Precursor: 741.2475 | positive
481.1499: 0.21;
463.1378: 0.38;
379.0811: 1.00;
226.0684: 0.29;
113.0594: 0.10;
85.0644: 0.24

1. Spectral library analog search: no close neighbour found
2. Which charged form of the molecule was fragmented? [M+NH4]+
3. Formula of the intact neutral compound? C34H36F3NO13
4. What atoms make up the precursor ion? C34H40F3N2O13+
5. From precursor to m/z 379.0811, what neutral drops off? C13H25F3N2O6
6. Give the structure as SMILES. CCCCC(=O)OCC(=O)C1(O)Cc2c(O)c3c(c(O)c2C(OC2CC(NC(=O)C(F)(F)F)C(O)C(C)O2)C1)C(=O)c1c(OC)cccc1C3=O
7. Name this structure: Valrubicin
8. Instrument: Orbitrap ID-X
9. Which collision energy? NCE 15%
